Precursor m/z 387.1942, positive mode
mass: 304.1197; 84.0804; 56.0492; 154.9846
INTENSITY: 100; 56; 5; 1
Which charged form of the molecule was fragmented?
[M+H]+
Theoretical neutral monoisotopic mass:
386.1855
Formula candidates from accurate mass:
C13H31ClN6O3S (+0.6 ppm), C14H26F4N6S (-1.7 ppm), C17H33F2O3PS (+3.4 ppm), C22H22N6O (+3.7 ppm); 42 CHNOPSFCl formulas within 5 ppm
Composition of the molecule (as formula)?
C22H22N6O
Report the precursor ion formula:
C22H23N6O+
Which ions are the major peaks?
304.1197 C17H14N5O+; 84.0804 C5H10N+; 56.0492 C3H6N+
Substructure-indicative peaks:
84.0804 = tetrahydropyridinium (piperidine type)
Which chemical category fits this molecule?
Benzene and substituted derivatives / Diphenylethers
Translate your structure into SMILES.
Nc1ncnc2c1c(-c1ccc(Oc3ccccc3)cc1)nn2C1CCCNC1
State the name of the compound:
Btk inhibitor 1
Instrument:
Orbitrap ID-X
Energy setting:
NCE 45%
